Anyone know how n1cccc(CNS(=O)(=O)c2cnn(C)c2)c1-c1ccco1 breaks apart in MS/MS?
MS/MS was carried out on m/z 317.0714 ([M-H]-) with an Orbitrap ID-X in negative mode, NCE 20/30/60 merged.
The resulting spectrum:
# LARGE
81.0452 [C4H5N2-], 145.0070 [C4H5N2O2S-], 317.0710 [C14H13N4O3S-]
# MEDIUM
63.9619 [O2S-], 77.9649 [NO2S-], 116.0500 [C8H6N-], 144.0448
# SMALL
54.0343, 64.9697 [HO2S-]
